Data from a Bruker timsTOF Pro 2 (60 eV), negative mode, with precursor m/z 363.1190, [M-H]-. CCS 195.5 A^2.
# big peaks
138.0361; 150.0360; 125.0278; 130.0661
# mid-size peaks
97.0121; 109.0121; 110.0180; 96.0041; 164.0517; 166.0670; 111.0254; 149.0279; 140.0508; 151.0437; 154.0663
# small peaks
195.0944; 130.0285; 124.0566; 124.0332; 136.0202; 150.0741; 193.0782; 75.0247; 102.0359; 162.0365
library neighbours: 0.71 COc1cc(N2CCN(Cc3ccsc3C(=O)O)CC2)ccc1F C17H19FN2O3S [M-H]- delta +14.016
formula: C18H21FN2O3S
fragments: 150.0360 C8H5FNO-, 138.0361 C7H5FNO-, 130.0661 C9H8N-, 109.0121 C6H5S-, 97.0121 C5H5S-
smiles: COc1cc(N2CCN(Cc3cc(C(=O)O)sc3C)CC2)ccc1F
